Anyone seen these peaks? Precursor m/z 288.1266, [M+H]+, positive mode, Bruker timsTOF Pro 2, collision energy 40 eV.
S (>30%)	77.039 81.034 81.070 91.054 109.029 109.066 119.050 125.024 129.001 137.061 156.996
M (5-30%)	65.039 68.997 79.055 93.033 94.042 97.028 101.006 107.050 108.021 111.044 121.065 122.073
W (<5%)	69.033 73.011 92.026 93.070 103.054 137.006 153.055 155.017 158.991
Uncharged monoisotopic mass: 287.1191
Write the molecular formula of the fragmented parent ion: C13H22NO4S+
Determine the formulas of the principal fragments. 137.061 C8H9O2+; 109.066 C7H9O+; 91.054 C7H7+
Ion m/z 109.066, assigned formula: C7H9O+
Loss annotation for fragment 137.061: C5H13NO2S
Which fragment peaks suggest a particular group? 77.039 = phenyl
Molecular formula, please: C13H21NO4S
Double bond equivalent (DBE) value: 4
What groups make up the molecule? sulfonamide, benzene ring
Give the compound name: 2,5-diethoxy-N-propylbenzene-1-sulfonamide
Elucidated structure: CCCNS(=O)(=O)c1cc(OCC)ccc1OCC
